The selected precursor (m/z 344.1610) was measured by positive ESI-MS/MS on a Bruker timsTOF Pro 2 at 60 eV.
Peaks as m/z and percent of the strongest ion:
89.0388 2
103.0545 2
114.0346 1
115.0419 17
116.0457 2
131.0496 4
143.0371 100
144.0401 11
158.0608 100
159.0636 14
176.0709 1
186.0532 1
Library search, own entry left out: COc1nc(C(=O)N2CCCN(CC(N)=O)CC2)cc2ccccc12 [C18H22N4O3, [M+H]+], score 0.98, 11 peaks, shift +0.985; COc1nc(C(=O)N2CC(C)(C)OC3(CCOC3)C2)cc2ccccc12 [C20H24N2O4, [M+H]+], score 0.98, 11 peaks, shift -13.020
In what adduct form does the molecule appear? [M+H]+
Formula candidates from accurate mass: C18H27ClFNS (+0.1 ppm), C18H21N3O4 (+1.5 ppm), C11H26FN5O2S2 (+7.4 ppm), C15H31ClFNS2 (-9.7 ppm), C10H22FN5O7 (+9.9 ppm); 52 CHNOPSFCl formulas within 10 ppm
What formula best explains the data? C18H21N3O4
Give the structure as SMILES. COc1nc(C(=O)NCC2(C(N)=O)CCOCC2)cc2ccccc12
